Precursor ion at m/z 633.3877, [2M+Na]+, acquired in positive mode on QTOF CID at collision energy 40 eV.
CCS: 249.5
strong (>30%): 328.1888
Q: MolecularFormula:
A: C18H27NO3
Q: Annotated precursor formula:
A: C36H54N2NaO6+
Q: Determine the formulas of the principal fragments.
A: 328.1888 C18H27NNaO3+
